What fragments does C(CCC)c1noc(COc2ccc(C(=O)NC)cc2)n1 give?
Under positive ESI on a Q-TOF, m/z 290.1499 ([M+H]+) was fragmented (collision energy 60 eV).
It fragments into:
121.0292 (86), 106.0652 (126), 105.0340 (52), 103.0181 (999), 93.0337 (165), 92.0258 (100), 83.0610 (59), 79.0545 (114), 77.0389 (631), 75.0232 (687), 74.0153 (144), 65.0389 (67)
Collision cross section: 177.5
